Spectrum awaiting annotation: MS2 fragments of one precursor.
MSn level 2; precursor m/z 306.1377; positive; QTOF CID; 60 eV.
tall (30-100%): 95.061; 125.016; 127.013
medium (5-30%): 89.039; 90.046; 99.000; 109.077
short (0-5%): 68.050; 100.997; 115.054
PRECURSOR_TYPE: [M+H]+
Elemental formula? C16H20ClN3O
Deduced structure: CC(Cc1ccccc1Cl)NC(=O)CCc1cnn(C)c1
Structure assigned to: N-[1-(2-chlorophenyl)propan-2-yl]-3-(1-methyl-1H-pyrazol-4-yl)propanamide
